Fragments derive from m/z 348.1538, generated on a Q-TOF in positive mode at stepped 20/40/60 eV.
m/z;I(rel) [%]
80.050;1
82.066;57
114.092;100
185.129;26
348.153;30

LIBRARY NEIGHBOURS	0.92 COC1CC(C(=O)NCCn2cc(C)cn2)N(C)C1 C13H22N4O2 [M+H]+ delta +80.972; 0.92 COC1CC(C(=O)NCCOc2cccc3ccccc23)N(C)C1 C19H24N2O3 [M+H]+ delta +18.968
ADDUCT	[M+H]+
NEUTRAL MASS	347.1457
CANDIDATE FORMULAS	C12H22ClN7O3 (-2.1 ppm), C15H20F3N3O3 (+2.4 ppm), C23H22ClN (+7.0 ppm), C14H22FN3O6 (-7.9 ppm), C12H22ClF4N5 (-10.0 ppm); 62 CHNOPSFCl formulas within 10 ppm
FORMULA	C15H20F3N3O3
SMILES	COC1CC(C(=O)NCCOc2ncccc2C(F)(F)F)N(C)C1
